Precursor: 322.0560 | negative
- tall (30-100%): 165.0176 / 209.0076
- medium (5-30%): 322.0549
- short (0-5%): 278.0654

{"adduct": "[M-H]-", "candidate_formulas": "C9H14ClN5O6 (0.0 ppm), C15H14FNO4S (+1.6 ppm), C13H17ClF2NO2P (-6.4 ppm), C6H13F4N7S2 (+7.1 ppm), C8H14F4N3O4P (-7.8 ppm); 76 CHNOPSFCl formulas within 10 ppm", "formula": "C15H14FNO4S", "smiles": "c1ccc2sc(C(=O)N3CCOCC3C(=O)O)c(C)c2c1F", "instrument": "Bruker timsTOF Pro 2", "collision_energy": "20 eV", "ccs": "249.0"}
